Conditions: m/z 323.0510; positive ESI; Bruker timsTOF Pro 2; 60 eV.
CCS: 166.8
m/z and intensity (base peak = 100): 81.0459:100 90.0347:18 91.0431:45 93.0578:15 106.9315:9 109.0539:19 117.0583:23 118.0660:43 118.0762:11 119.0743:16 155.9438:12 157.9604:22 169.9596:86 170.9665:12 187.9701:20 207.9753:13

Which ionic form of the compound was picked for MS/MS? [M+H]+
Determine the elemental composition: C13H15BrN4O
What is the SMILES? Brc1cncc(C2OCCC2NCc2cc[nH]n2)c1
